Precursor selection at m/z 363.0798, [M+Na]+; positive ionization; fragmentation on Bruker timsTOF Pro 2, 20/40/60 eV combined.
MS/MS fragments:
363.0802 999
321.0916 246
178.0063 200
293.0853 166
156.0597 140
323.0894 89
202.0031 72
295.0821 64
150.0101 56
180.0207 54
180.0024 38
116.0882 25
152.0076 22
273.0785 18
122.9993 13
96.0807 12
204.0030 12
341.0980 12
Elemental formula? C15H15ClF2N4O
What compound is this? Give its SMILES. O=C(c1cn(-c2ccccc2Cl)nn1)N1CCCCC1C(F)F
